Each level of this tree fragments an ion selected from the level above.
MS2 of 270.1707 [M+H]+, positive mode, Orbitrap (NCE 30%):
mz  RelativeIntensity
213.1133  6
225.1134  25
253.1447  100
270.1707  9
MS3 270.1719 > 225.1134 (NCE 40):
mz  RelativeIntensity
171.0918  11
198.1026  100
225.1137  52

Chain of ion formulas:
C15H20N5+ -(C2H7N)-> C13H13N4+
Question: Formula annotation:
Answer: C15H19N5
Question: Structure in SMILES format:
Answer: C(CN)CNc1nc2ccc(C)cc2n2c(C)cnc12
